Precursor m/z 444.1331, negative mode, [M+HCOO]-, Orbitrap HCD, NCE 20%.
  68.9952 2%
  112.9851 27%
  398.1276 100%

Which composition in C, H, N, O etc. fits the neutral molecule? C21H22ClN3O3
Top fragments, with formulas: 398.1276 C21H21ClN3O3-
Sum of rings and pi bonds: 12
